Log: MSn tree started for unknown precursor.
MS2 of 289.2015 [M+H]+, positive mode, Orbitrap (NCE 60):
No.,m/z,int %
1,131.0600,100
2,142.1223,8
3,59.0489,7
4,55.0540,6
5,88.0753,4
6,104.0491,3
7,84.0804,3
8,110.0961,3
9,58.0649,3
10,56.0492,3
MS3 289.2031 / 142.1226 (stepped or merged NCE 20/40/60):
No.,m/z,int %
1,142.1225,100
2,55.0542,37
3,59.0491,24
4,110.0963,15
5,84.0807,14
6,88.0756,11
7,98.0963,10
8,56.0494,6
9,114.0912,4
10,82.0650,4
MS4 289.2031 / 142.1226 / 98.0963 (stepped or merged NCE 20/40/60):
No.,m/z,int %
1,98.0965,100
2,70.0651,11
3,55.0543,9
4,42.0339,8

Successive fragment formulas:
C16H25N4O+, minus C8H9N3 gives C8H16NO+, minus C2H4O gives C6H12N+
{"formula": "C16H24N4O", "name": "N-[(1H-1,3-benzodiazol-5-yl)methyl]-1-(2-methoxyethyl)piperidin-4-amine", "smiles": "COCCN1CCC(NCc2ccc3nc[nH]c3c2)CC1"}
